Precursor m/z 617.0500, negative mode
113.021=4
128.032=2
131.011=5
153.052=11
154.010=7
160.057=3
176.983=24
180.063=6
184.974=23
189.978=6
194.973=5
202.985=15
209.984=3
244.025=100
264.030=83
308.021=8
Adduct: [2M-H]-
Neutral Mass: 309.0283
Formula: C11H10F3NO4S
Fragments: 244.025 C10H8F2NO2S-; 209.984 C6H3F3NO2S-; 189.978 C6H2F2NO2S-; 176.983 C6H3F2O2S-
Smiles: S(=O)(=O)(c1ccc(F)c(F)c1F)N1CCC(C(=O)O)C1
Name: 1-(2,3,4-trifluorobenzenesulfonyl)pyrrolidine-3-carboxylic acid
Instrument: Bruker timsTOF Pro 2
Collision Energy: 60 eV
Ccs: 213.9
